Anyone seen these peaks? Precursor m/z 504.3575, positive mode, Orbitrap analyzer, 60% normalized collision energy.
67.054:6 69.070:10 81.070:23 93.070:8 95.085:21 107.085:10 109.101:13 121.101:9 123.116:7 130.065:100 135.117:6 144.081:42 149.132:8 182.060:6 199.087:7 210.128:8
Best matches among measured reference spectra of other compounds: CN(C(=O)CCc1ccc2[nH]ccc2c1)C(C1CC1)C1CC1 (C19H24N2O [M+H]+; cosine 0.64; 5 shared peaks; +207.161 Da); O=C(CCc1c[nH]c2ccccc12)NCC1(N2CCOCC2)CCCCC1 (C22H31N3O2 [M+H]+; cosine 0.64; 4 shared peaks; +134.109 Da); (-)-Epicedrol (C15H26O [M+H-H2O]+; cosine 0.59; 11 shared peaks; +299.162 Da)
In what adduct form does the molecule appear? [M+H]+
Computed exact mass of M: 503.3512
Molecular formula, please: C32H45N3O2
Class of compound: Pyrroloindoles
Any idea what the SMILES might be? CC(C)CC1NC(=O)C2CC34CC5C6(C)CCCC(C)(C)C6CCC5(C)N(c5ccccc53)C4N2C1=O
